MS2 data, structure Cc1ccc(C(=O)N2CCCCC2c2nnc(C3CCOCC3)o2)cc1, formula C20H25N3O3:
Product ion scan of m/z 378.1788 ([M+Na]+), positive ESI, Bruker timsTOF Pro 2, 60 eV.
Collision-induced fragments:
S, > 30 %: [91.054 119.050]
M, 5–30 %: [135.091]
W, ≤ 5 %: [142.065 146.117 172.085 180.046]
